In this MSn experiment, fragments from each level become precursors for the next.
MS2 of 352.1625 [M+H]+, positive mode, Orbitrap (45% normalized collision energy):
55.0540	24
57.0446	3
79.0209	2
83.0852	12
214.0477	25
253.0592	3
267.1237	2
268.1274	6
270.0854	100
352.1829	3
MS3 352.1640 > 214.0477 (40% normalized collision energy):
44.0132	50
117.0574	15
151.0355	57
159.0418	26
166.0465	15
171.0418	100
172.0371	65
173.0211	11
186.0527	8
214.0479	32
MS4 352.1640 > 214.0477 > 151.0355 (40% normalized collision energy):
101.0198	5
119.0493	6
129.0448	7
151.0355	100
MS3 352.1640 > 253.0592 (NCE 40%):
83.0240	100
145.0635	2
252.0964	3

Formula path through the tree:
C18H21F3N3O+ -(C6H13N)-> C12H8F3N2O+
FORMULA: C18H20F3N3O
SMILES: C1CCCC(Nc2nc(OC)cc(-c3ccc(C(F)(F)F)cc3)n2)C1
